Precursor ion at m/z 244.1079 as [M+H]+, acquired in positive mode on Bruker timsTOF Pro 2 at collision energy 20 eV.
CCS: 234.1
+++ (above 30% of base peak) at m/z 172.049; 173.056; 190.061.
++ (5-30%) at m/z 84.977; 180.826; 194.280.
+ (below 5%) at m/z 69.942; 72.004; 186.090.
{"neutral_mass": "243.1008", "formula": "C13H13N3O2", "fragments": "190.061 C9H8N3O2+, 173.056 C9H7N3O+, 172.049 C9H6N3O+", "smiles": "C=CC(C)OC(=O)c1cccc(-n2cccn2)n1", "name": "but-3-en-2-yl 6-(1H-pyrazol-1-yl)pyridine-2-carboxylate"}
